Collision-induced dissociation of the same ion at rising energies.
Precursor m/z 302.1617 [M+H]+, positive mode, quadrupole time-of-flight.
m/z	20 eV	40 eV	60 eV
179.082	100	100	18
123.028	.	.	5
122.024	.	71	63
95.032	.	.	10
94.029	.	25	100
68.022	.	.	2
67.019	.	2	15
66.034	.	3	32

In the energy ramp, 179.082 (C9H11N2O2+) starts as the base peak and 94.029 (C5H4NO+) ends as it.
Fragments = 179.082 C9H11N2O2+; 122.024 C6H4NO2+; 94.029 C5H4NO+; 67.019 C4H3O+; 66.034 C4H4N+
Formula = C15H19N5O2
Smiles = CN(CCn1cnnc1)C(=O)c1ccnc(OC2CCC2)c1
Name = 2-cyclobutoxy-N-methyl-N-[2-(4H-1,2,4-triazol-4-yl)ethyl]pyridine-4-carboxamide
